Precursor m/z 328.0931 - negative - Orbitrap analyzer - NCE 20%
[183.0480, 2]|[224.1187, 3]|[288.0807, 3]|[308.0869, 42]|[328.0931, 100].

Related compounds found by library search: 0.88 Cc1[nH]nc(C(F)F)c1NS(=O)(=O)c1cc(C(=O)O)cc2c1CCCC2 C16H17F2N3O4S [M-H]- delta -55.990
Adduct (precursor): [M-H]-
Molecule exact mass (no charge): 329.1010
Candidate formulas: C13H19ClF3NO3 (-0.5 ppm), C11H15F4N3O4 (+1.5 ppm), C14H17F2N3O2S (-1.8 ppm), C12H11F4N7 (-2.5 ppm); 25 CHNOPSFCl formulas within 5 ppm
Which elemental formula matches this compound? C14H17F2N3O2S
Main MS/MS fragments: 308.0869 C14H15FN3O2S-
Neutral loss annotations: FH (hydrogen fluoride) to 308.0869
Structure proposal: Cc1cc(C)c(S(=O)(=O)Nc2c(C(F)F)n[nH]c2C)c(C)c1
